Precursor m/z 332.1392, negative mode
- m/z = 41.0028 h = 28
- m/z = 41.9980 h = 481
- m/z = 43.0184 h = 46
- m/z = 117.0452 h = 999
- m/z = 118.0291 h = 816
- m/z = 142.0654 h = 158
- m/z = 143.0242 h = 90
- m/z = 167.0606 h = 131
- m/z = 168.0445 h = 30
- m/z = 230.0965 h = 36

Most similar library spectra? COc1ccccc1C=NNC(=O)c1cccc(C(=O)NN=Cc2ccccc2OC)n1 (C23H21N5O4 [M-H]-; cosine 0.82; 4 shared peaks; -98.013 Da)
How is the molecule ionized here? [M-H]-
Assigned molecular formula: C20H19N3O2
Which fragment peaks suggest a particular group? 41.9980 = cyanate
Structural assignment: CCOc1ccccc1C=NNC(=O)c1cc2ccccc2nc1C
Instrument: Orbitrap ID-X
Which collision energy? NCE 60
